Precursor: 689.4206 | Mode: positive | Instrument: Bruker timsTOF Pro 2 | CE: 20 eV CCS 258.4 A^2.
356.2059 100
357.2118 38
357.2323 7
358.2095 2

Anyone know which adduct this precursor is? [2M+Na]+
Formula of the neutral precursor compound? C17H27N5O2
Precursor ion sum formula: C34H54N10NaO4+
